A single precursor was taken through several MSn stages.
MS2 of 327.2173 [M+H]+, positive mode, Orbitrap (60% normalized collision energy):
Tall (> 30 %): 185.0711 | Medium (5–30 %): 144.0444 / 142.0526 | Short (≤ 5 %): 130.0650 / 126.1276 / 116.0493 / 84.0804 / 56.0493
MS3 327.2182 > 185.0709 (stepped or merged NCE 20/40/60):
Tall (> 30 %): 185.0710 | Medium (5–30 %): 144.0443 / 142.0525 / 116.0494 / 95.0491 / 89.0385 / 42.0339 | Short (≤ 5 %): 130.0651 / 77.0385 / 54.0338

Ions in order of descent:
C19H27N4O+ -(C8H18N2)-> C11H9N2O+
Formula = C19H26N4O
Smiles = CC(C)N1CCC(NC(=O)c2cn(C)nc2-c2ccccc2)CC1
